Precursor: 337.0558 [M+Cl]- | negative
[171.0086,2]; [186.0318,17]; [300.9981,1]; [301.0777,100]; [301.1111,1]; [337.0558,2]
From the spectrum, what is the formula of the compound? C13H19ClN2O2S
Write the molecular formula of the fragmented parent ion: C13H19Cl2N2O2S-
Detected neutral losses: ClH (hydrogen chloride) to 301.0777
Resolved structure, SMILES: COc1cc(NC(=S)NCC(C)C)c(OC)cc1Cl
What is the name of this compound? 1-(4-chloro-2,5-dimethoxyphenyl)-3-(2-methylpropyl)thiourea
MS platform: Orbitrap ID-X
Collision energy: stepped or merged NCE 15/20
